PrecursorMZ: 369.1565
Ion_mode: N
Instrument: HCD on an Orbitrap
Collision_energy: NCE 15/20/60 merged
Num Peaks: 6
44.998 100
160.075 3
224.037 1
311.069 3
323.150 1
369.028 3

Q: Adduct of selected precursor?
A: [M+HCOO]-
Q: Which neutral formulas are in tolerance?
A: C15H24ClF3N2 (+0.9 ppm), C18H20N4O2 (-1.0 ppm), C11H20N10S (-3.1 ppm); 18 CHNOPSFCl formulas within 5 ppm
Q: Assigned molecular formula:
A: C18H20N4O2
Q: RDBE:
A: 11
Q: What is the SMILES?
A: CNC(=O)C1CCCN(C(=O)c2cncnc2-c2ccccc2)C1
